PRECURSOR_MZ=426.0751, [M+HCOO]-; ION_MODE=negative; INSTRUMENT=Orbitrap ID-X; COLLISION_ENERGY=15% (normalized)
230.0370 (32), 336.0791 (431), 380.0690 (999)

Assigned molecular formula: C21H16ClNO4
Major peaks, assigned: 380.0690 C21H15ClNO4-; 336.0791 C20H15ClNO2-; 230.0370 C13H9ClNO-
Unsaturation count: 14
Groups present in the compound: carboxylic acid; amide; benzene ring; aryl chloride
Identify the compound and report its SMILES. O=C(Nc1ccc(Cl)c(C(=O)O)c1)c1ccc(OCc2ccccc2)cc1
